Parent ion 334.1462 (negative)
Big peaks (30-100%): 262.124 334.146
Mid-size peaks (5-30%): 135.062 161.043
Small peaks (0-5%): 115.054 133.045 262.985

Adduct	[M-H]-
Candidate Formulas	C18H22FNO4 (+0.6 ppm), C19H23F2NS (+4.6 ppm), C8H23F2N7O3S (-4.9 ppm), C11H25N7OS2 (-8.1 ppm); 41 CHNOPSFCl formulas within 10 ppm
Formula	C18H22FNO4
Precursor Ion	C18H21FNO4-
Fragments	262.124 C18H16NO-; 161.043 C10H6FO-; 135.062 C9H8F-; 133.045 C9H6F-; 115.054 C9H7-
Smiles	O=C(O)CCN(C(=O)C1CC1c1cccc(F)c1)C1CCOCC1
Name	3-{1-[2-(3-fluorophenyl)cyclopropyl]-N-(oxan-4-yl)formamido}propanoic acid
Instrument	Bruker timsTOF Pro 2
Collision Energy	20/40/60 eV combined
Ccs	193.9
